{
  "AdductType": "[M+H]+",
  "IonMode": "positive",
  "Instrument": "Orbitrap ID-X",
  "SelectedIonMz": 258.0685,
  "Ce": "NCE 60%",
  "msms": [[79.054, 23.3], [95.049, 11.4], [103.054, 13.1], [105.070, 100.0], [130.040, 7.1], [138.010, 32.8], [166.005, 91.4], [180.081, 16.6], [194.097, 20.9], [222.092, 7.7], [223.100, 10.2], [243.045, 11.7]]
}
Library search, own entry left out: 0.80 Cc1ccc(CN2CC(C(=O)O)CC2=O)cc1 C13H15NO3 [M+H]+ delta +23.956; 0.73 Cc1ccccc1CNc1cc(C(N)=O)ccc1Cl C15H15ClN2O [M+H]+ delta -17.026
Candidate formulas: C15H12ClNO (+1.9 ppm), C11H13FNO3P (-1.9 ppm), C7H16ClN3O3S (+4.4 ppm); 12 CHNOPSFCl formulas within 5 ppm
Assigned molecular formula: C15H12ClNO
MS2 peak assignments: 194.097 C14H12N+, 180.081 C13H10N+, 166.005 C8H5ClNO+, 138.010 C7H5ClN+, 79.054 C6H7+
Best-matching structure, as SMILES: c1cc(C)ccc1C1=Nc2ccc(Cl)cc2OC1
